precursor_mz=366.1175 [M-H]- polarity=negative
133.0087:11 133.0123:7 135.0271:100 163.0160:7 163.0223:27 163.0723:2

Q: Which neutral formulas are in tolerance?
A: C21H21NO3S (+1.5 ppm), C18H23Cl2N3O (+8.1 ppm), C17H17N7OS (+8.8 ppm); 91 CHNOPSFCl formulas within 10 ppm
Q: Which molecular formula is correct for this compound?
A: C21H21NO3S
Q: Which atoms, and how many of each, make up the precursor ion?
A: C21H20NO3S-
Q: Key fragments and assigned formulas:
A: 163.0223 C9H7OS-; 135.0271 C8H7S-; 133.0123 C8H5S-
Q: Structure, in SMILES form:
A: OC(=O)C1(c2ccccc2)CCN(C(=O)C2CSc3ccccc32)CC1
Q: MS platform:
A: Bruker timsTOF Pro 2
Q: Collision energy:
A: 60 eV
Q: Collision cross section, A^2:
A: 205.8
